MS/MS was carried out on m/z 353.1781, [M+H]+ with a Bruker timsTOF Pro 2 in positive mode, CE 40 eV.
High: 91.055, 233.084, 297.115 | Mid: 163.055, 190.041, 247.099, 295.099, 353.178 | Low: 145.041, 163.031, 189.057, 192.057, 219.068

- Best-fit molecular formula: C20H21FN4O
- Enter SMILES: CCC(C)N(Cc1ccccc1)C(=O)c1ccc(-n2cncn2)c(F)c1
